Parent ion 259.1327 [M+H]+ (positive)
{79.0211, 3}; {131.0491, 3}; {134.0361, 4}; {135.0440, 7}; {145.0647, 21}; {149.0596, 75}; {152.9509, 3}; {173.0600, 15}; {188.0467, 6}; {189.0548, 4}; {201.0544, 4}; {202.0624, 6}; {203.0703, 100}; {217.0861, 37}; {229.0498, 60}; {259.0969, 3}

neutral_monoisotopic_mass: 258.1256
Determine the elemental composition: C16H18O3
What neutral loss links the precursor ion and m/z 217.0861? C3H6
What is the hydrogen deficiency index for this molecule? 8
Structural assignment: c1(=O)c(C(C)(C)C=C)c(OC)oc2cccc(C)c12
Instrument: Orbitrap ID-X
Which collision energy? NCE 45%
